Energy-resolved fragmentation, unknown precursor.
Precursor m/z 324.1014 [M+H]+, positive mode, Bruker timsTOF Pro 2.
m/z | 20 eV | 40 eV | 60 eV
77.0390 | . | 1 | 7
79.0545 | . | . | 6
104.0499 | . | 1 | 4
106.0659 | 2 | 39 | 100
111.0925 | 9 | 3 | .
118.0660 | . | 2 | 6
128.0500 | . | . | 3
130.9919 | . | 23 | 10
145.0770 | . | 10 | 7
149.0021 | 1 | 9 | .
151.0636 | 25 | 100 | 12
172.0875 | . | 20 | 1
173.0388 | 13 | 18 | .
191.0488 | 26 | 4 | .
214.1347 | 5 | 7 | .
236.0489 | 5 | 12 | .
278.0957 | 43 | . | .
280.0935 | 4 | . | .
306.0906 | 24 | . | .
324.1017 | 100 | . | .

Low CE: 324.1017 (C14H18N3O4S+) most intense. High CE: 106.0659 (C7H8N+) most intense.
Fragments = 306.0906 C14H16N3O3S+, 278.0957 C13H16N3O2S+, 236.0489 C10H10N3O2S+, 151.0636 C8H9NO2+, 130.9919 C3H3N2O2S+, 106.0659 C7H8N+
Formula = C14H17N3O4S
Name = 2-{3-[1-(propan-2-yl)-1H-imidazole-4-sulfonamido]phenyl}acetic acid
Smiles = CC(C)n1cnc(S(=O)(=O)Nc2cccc(CC(=O)O)c2)c1
